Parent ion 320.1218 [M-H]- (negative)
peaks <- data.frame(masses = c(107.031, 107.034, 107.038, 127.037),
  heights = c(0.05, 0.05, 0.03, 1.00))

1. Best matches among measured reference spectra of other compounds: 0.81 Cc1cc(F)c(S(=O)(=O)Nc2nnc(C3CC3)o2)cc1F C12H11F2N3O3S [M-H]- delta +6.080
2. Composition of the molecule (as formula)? C16H17F2N3O2
3. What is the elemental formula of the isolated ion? C16H16F2N3O2-
4. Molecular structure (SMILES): c1cn(C)c(C2OCCC2NC(=O)Cc2ccc(F)c(F)c2)n1
5. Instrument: Bruker timsTOF Pro 2
6. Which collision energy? 40 eV
7. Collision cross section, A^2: 174.3
